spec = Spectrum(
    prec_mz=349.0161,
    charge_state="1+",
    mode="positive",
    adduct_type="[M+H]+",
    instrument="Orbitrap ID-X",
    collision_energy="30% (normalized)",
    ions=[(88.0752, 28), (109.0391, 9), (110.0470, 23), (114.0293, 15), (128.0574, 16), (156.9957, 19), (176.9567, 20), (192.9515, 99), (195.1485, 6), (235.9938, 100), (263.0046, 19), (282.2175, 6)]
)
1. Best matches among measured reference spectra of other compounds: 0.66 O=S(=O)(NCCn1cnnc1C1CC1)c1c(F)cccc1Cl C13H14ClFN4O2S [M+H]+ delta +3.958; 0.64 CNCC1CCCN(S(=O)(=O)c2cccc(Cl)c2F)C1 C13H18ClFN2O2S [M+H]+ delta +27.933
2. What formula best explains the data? C11H10ClFN4O4S
3. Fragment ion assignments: 235.9938 C8H8ClFNO2S+; 176.9567 C6H3ClFOS+; 114.0293 C3H4N3O2+; 109.0391 C5H5N2O+
4. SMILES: O=C(O)c1cn(CCNS(=O)(=O)c2ccc(F)c(Cl)c2)nn1
